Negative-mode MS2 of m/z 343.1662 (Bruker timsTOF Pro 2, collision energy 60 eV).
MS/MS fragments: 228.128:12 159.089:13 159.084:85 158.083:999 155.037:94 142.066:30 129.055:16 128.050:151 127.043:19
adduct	[M-H]-
precursor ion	C19H23N2O4-
formula	C19H24N2O4
rdbe	9
smiles	CCn1cc(CC(=O)N(CC(=O)O)C2CCOCC2)c2ccccc21
